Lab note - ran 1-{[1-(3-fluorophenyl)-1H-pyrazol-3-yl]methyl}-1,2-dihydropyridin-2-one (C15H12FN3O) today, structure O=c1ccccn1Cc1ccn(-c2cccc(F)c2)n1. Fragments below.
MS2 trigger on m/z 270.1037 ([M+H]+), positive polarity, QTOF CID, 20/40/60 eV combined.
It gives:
95.0300	101
107.0300	28
134.0410	100
135.0487	106
148.0566	94
175.0680	999
270.1040	26
Collision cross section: 158.3
